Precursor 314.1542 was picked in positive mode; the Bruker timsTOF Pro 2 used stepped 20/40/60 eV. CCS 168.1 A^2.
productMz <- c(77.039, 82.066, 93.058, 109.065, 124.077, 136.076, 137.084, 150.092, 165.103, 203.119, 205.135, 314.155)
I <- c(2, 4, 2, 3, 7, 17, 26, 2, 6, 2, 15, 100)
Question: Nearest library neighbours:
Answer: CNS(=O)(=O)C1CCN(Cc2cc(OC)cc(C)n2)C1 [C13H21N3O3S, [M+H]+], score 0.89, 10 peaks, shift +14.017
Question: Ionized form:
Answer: [M+H]+
Question: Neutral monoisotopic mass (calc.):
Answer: 313.1460
Question: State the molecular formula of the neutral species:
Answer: C14H23N3O3S
Question: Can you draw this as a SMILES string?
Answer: CCNS(=O)(=O)C1CCN(Cc2cc(OC)cc(C)n2)C1
Question: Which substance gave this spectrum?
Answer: N-ethyl-1-[(4-methoxy-6-methylpyridin-2-yl)methyl]pyrrolidine-3-sulfonamide
